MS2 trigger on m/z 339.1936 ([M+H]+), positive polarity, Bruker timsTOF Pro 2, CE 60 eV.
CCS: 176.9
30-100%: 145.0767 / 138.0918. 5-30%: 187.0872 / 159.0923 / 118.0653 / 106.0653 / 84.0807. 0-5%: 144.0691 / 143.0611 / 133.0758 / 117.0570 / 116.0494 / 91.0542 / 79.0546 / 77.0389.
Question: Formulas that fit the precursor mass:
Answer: C18H22N6O (+2.4 ppm), C13H28FN4O3P (-5.9 ppm), C16H32Cl2N2O (-8.4 ppm); 35 CHNOPSFCl formulas within 10 ppm
Question: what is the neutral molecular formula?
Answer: C18H22N6O
Question: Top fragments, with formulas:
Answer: 187.0872 C11H11N2O+; 159.0923 C10H11N2+; 145.0767 C9H9N2+; 138.0918 C8H12NO+; 118.0653 C8H8N+; 106.0653 C7H8N+; 84.0807 C5H10N+
Question: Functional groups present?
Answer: amide, benzene ring, pyrrolidine, imidazole
Question: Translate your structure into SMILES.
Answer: Cc1cccc2[nH]c(CCC(=O)N3CCCC3Cn3cncn3)nc12
